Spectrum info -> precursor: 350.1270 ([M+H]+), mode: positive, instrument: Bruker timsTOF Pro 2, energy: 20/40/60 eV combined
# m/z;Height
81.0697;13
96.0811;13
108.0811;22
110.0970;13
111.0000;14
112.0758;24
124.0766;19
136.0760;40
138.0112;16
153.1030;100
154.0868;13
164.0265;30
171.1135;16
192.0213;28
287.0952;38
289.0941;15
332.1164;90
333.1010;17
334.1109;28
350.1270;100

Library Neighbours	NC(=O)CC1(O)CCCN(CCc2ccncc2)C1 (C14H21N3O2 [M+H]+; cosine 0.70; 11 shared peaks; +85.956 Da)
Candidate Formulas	C14H23NO7S (+0.6 ppm), C17H20ClN3O3 (+1.2 ppm), C12H20ClF4N3O2 (+4.9 ppm), C17H20ClF4N (-6.6 ppm), C12H18ClF2N7O (-9.2 ppm); 80 CHNOPSFCl formulas within 10 ppm
Formula	C17H20ClN3O3
Neutral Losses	H2O (water) to 332.1164
Rdbe	9
Groups	amide; alcohol; tertiary amine; benzene ring; piperidine; aryl chloride
Smiles	NC(=O)CC1(O)CCCN(Cc2cc(-c3ccc(Cl)cc3)no2)C1
